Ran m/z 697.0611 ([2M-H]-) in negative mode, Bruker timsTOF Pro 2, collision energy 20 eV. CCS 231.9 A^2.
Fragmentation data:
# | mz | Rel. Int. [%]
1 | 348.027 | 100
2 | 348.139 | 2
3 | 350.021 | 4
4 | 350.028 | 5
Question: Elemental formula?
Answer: C12H10F3N3O4S
